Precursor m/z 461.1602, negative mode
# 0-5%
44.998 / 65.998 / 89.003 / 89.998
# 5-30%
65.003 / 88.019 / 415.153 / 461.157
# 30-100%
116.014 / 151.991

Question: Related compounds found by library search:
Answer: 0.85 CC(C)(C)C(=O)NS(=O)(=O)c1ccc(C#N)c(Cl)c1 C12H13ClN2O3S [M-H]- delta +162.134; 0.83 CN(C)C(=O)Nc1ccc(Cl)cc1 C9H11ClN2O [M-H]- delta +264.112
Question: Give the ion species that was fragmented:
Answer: [M+HCOO]-
Question: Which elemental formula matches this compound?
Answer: C21H25ClN4O3
Question: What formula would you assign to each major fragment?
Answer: 415.153 C21H24ClN4O3-, 151.991 C7H3ClNO-, 116.014 C7H2NO-
Question: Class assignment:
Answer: Phenol ethers
Question: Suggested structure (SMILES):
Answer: O(c1ccc(C#N)c(Cl)c1)C1C(C)(C)C(NC(=O)c2cnn(CCO)c2)C1(C)C
Question: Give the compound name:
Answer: Androgen receptor antagonist 1
Question: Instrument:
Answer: Orbitrap ID-X, MSn scans merged into one pseudo-MS2
Question: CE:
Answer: merged NCE 15/20/40/60
